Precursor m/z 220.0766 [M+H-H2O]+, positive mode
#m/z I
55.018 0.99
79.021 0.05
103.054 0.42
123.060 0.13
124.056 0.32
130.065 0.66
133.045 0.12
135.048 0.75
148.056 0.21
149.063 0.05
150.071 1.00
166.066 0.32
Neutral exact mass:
237.0801
Formula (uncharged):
C12H12FNO3
Exercise: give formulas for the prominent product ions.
150.071 C9H9FN+, 135.048 C8H6FN+, 55.018 C3H3O+
Which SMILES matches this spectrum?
c1cc(F)cc2c1N(CCC(=O)O)C(=O)CC2
Instrument:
Orbitrap ID-X
CE:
NCE 60%
